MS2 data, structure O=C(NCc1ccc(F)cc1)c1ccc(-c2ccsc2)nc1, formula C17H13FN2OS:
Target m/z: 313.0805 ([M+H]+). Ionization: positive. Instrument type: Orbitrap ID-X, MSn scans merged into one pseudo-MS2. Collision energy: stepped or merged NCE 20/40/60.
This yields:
strong [> 30 %]: 313.080,190.032,162.037. medium [5–30 %]: 109.045,83.029,161.029,91.054,160.021,217.043,78.034,57.013,121.011. weak [≤ 5 %]: 205.043,135.026,96.044,189.048.
